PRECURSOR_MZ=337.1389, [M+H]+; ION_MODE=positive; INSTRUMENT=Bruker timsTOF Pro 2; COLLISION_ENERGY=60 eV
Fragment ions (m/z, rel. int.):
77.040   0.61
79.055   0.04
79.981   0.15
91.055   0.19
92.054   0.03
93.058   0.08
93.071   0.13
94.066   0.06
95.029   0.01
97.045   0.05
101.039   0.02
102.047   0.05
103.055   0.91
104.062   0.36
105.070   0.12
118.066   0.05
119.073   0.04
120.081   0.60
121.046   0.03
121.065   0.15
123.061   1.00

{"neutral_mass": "336.1308", "precursor_ion": "C17H22FN2O2S+", "fragments": "123.061 C8H8F+; 104.062 C8H8+; 79.981 H2NO2S+", "formula": "C17H21FN2O2S", "rdbe": "8", "groups": "tertiary amine; sulfonamide; benzene ring; aryl fluoride", "smiles": "Cc1ccc(F)cc1CN(C)C(C)c1ccc(S(N)(=O)=O)cc1"}
